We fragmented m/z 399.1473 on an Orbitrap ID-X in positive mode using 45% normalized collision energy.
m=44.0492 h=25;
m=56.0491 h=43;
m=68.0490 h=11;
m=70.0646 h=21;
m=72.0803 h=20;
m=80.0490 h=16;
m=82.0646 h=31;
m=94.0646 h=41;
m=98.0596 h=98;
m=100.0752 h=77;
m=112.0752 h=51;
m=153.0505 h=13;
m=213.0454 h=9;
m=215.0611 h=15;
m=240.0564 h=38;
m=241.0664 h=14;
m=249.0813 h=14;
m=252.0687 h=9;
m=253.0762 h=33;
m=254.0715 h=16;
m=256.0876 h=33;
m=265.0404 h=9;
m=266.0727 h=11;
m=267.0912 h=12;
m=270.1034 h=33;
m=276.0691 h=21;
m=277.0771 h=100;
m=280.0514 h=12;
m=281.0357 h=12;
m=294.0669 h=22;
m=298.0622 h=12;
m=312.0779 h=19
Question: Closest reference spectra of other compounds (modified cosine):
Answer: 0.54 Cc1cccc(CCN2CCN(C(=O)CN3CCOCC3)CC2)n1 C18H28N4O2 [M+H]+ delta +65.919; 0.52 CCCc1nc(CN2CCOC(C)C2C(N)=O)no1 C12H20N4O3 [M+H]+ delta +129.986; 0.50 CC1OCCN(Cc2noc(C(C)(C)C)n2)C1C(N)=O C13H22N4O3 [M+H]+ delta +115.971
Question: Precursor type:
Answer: [M+H]+
Question: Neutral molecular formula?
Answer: C20H19FN4O4
Question: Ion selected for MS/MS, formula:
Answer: C20H20FN4O4+
Question: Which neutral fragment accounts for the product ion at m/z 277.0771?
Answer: C3H10N2O3
Question: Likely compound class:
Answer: Quinoline carboxylic acids
Question: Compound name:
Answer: Finafloxacin
Question: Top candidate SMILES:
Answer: N#Cc1c(N2CC3NCCOC3C2)c(F)cc2c(=O)c(C(=O)O)cn(C3CC3)c12
